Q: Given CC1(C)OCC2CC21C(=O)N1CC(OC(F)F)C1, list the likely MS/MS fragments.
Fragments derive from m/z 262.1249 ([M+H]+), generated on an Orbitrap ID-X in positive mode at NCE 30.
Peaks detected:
large at m/z 111.080 [C7H11O+]; 162.072 [C7H10F2NO+]; 139.075 [C8H11O2+]; 262.125 [C12H18F2NO3+].
medium at m/z 56.013 [C2H2NO+]; 93.070 [C7H9+]; 164.088 [C7H12F2NO+]; 245.084.
